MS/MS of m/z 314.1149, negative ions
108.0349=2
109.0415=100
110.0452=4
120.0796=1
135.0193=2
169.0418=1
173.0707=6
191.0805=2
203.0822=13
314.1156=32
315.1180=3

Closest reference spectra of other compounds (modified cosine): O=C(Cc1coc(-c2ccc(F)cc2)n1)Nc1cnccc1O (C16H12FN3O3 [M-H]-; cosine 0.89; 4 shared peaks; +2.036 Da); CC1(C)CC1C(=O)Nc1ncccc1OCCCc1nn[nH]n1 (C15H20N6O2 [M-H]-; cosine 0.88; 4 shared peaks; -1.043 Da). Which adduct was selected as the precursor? [M-H]-. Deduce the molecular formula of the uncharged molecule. C16H17N3O4. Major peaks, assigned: 203.0822 C11H11N2O2-; 173.0707 C10H9N2O-; 109.0415 C5H5N2O-. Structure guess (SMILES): O=C(Nc1ncccc1O)C1CCCN(C(=O)c2ccco2)C1. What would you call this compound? 1-(furan-2-carbonyl)-N-(3-hydroxypyridin-2-yl)piperidine-3-carboxamide. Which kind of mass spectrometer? Bruker timsTOF Pro 2. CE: stepped 20/40/60 eV. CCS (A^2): 170.8.
